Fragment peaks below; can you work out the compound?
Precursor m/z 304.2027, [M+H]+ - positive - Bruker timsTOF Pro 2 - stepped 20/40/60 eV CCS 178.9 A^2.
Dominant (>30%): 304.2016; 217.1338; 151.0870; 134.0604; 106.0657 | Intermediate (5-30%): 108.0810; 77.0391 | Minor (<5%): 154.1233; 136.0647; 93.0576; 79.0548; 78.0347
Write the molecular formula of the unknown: C17H25N3O2
Inferred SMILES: CCc1cncc(C(=O)NC2CCCC2N2CCC(O)C2)c1
